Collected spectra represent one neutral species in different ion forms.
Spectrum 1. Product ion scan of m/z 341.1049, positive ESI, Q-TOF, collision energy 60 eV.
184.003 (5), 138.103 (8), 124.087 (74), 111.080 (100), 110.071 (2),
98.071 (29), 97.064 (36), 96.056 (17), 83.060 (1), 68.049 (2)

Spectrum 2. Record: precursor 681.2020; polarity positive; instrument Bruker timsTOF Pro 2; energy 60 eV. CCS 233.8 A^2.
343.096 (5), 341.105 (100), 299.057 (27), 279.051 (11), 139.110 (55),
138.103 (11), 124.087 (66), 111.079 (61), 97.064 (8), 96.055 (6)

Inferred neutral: 340.0976 from 341.1049 as [M+H]+, 340.0974 from 681.2020 as [2M+H]+
1. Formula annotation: C15H15F3N4S
2. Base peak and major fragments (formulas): from the [M+H]+ precursor, 124.087 C6H10N3+, 111.080 C5H9N3+, 98.071 C4H8N3+, 97.064 C4H7N3+, 96.056 C4H6N3+
3. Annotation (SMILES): Cc1nnc(CSc2ccc(C#N)c(C(F)(F)F)c2)n1CCC
